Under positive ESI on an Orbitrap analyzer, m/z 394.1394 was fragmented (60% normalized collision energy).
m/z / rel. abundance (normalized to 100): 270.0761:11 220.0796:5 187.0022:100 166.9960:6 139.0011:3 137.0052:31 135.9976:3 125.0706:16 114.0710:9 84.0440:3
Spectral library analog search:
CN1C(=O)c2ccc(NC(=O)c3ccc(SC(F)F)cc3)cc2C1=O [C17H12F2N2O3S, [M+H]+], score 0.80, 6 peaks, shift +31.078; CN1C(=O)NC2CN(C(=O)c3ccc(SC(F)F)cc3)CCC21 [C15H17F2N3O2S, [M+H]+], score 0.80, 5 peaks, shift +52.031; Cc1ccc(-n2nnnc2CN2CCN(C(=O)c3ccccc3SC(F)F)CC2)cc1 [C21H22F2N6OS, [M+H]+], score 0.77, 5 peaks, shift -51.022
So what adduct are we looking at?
[M+H]+
Calculate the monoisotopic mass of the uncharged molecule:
393.1323
Formula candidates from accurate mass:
C14H29Cl2NO7 (0.0 ppm), C19H21F2N3O2S (-0.3 ppm), C13H21ClFN7O4 (-1.6 ppm), C9H22F3N9OS2 (-5.0 ppm); 69 CHNOPSFCl formulas within 5 ppm
Elemental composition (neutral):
C19H21F2N3O2S
What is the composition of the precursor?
C19H22F2N3O2S+
Structure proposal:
Cc1cc(OC2CCCN(C(=O)c3ccccc3SC(F)F)C2)nc(C)n1
